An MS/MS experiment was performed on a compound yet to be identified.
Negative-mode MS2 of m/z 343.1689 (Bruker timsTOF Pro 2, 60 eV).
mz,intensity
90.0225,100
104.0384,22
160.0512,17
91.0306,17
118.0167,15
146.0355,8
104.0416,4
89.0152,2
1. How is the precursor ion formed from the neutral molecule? [M-H]-
2. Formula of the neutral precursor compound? C17H21FN6O
3. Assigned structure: CN(CC1CC(F)CN1Cc1cnn(C)c1)C(=O)c1cc(C#N)c[nH]1
